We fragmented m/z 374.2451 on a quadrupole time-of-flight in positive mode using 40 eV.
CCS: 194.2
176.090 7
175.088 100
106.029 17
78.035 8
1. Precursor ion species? [M+H]+
2. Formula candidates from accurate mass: C14H31N9OS (+1.6 ppm), C21H31N3O3 (+3.4 ppm), C26H31NO (-7.3 ppm); 28 CHNOPSFCl formulas within 10 ppm
3. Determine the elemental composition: C21H31N3O3
4. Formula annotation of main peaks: 175.088 C10H11N2O+, 106.029 C6H4NO+, 78.035 C5H4N+
5. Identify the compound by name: (2S)-N-[(1-propoxycyclohexyl)methyl]-1-(pyridine-2-carbonyl)pyrrolidine-2-carboxamide
6. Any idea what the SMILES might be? CCCOC1(CNC(=O)C2CCCN2C(=O)c2ccccn2)CCCCC1
